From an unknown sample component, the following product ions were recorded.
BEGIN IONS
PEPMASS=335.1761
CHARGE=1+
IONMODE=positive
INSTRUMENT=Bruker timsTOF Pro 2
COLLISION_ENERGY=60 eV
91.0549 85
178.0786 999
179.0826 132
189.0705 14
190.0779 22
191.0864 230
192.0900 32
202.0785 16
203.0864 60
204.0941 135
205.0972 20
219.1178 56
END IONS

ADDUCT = [M+H]+
FORMULA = C21H22N2O2
SMILES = CC(=O)NCC(=O)NCC1CC2c3ccccc3C1c1ccccc12
